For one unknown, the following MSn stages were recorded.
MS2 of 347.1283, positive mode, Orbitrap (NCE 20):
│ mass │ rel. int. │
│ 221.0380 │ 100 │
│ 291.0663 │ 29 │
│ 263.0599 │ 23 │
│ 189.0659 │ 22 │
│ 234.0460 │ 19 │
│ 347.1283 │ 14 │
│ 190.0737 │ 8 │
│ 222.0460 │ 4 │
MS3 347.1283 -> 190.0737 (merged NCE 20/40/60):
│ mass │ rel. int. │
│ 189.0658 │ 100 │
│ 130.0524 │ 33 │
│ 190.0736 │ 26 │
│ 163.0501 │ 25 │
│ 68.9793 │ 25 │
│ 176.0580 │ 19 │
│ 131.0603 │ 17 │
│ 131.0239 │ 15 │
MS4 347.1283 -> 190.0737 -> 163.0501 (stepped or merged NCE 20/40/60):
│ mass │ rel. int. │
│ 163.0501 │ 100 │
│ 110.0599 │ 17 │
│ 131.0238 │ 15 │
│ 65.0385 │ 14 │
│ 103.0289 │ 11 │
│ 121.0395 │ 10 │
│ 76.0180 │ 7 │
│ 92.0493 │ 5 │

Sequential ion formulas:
C15H19N6O2S+ -(C5H9N4S)-> C10H10N2O2+ -(C2H3)-> C8H7N2O2+
Q: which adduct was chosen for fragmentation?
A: [M+H]+
Q: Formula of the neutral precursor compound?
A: C15H18N6O2S
Q: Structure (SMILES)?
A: COC(=O)c1cccn2cc(CSc3nnnn3C(C)(C)C)nc12
